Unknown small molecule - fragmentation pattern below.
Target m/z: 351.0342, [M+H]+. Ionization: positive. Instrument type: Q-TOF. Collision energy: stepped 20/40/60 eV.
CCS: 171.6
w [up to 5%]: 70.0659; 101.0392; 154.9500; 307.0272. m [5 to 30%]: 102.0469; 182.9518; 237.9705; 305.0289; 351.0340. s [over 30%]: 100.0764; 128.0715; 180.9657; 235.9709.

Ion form [M+H]+; neutral M computed as 351.0342 - 1.0073 = 350.0269.
Elemental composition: C15H15BrN2O3, +0.9 ppm, RDBE 9.
Main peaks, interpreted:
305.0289 C14H14BrN2O+, loss of formic acid (or H2O + CO) (CH2O2)
235.9709 C10H7BrNO+, loss of C5H9NO2
128.0715 C6H10NO2+, loss of C9H6BrNO
100.0764 C5H10NO+, loss of C10H6BrNO2
70.0659 C4H8N+, loss of C11H8BrNO3; pyrrolinium (proline/pyrrolidine immonium)
Solution: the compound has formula C15H15BrN2O3 and SMILES O=C(O)C1CCCN1Cc1ncc(-c2ccccc2Br)o1.
